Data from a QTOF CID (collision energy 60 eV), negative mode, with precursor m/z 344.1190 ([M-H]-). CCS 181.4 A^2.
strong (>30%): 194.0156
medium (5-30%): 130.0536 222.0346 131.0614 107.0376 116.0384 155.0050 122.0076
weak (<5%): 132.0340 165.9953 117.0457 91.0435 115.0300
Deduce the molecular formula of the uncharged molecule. C16H19N5O2S. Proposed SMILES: Cc1cc(C)n(C2CN(CC3=Nc4ccccc4S(=O)(=O)N3)C2)n1.
